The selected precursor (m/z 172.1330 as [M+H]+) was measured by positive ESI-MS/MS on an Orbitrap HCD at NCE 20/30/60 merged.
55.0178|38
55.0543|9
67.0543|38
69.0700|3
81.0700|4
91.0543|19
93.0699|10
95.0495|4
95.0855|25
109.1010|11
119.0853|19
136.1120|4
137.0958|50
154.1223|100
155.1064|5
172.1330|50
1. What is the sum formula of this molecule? C9H17NO2
2. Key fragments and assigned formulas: 154.1223 C9H16NO+, 137.0958 C9H13O+, 67.0543 C5H7+
3. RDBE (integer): 2
4. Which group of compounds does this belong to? Carboxylic acids and derivatives / Amino acids, peptides, and analogues
5. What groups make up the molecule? carboxylic acid; primary amine
6. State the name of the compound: gabapentin
7. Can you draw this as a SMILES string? NCC1(CC(=O)O)CCCCC1
